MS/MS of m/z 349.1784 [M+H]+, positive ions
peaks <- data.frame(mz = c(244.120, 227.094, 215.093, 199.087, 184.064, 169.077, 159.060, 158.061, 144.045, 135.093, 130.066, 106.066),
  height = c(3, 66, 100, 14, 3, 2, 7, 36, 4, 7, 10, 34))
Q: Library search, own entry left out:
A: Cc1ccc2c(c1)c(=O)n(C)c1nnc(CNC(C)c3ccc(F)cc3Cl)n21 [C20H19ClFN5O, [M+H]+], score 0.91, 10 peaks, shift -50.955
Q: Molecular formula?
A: C19H20N6O
Q: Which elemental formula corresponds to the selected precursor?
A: C19H21N6O+
Q: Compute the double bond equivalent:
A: 13
Q: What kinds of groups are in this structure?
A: secondary amine, benzene ring, pyridine, pyrimidine
Q: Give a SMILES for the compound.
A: Cc1ccc2c(c1)c(=O)n(C)c1nnc(CNC(C)c3cccnc3)n21
Q: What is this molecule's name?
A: 4,7-dimethyl-1-({[1-(pyridin-3-yl)ethyl]amino}methyl)-4H,5H-[1,2,4]triazolo[4,3-a]quinazolin-5-one
Q: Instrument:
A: Bruker timsTOF Pro 2
Q: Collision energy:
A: 40 eV
Q: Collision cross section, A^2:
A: 178.9
